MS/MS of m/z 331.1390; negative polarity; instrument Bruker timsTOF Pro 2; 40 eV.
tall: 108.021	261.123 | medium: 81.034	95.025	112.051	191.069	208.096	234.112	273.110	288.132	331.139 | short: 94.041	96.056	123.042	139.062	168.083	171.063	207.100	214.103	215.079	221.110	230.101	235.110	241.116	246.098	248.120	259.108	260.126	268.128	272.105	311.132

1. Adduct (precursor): [M-H]-
2. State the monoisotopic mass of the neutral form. 332.1460
3. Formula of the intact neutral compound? C14H19F3N4O2
4. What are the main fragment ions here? 288.132 C13H17F3N3O-, 208.096 C9H13F3NO-, 191.069 C9H10F3O-, 168.083 C9H11FNO-, 112.051 C4H6N3O-, 108.021 C4H2N3O-, 95.025 C4H3N2O-, 81.034 C5H5O-
5. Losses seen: CHNO (isocyanic acid) to 288.132
6. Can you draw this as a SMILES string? NC(=O)Cn1cc(NC(=O)CC2CCC(C(F)(F)F)CC2)cn1
